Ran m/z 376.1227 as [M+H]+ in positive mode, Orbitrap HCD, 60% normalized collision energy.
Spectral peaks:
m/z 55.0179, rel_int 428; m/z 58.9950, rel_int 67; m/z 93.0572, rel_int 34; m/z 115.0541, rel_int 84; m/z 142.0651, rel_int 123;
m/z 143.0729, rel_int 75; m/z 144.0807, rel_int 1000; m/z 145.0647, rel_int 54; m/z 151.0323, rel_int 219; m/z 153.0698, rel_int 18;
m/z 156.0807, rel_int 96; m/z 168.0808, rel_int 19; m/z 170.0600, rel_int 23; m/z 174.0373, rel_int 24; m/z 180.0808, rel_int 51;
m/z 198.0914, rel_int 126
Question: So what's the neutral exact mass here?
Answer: 375.1154
Question: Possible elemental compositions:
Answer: C20H17N5OS (+0.1 ppm), C19H19ClFN3O2 (+1.2 ppm), C9H17ClF3N9O2 (+2.2 ppm); 53 CHNOPSFCl formulas within 5 ppm
Question: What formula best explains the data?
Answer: C20H17N5OS
Question: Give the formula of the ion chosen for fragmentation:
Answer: C20H18N5OS+
Question: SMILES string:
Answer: O=C(CCSc1nnnn1-c1ccccc1)Nc1cccc2ccccc12
Question: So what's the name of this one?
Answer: N-(naphthalen-1-yl)-3-[(1-phenyl-1H-tetrazol-5-yl)sulfanyl]propanamide
